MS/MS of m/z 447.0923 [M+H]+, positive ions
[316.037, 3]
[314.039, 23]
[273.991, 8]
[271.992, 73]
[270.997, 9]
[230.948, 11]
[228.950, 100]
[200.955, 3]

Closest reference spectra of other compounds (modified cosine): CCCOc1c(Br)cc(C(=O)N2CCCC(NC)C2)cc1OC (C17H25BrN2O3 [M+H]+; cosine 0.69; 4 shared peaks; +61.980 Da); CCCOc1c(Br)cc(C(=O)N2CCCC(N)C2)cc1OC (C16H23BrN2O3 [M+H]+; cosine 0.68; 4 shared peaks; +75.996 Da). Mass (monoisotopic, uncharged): 446.0841. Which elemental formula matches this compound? C21H23BrN2O4. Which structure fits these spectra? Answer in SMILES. CCCOc1c(Br)cc(C(=O)N2CCNC(=O)C2c2ccccc2)cc1OC. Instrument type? Bruker timsTOF Pro 2. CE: 40 eV. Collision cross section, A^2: 199.3.
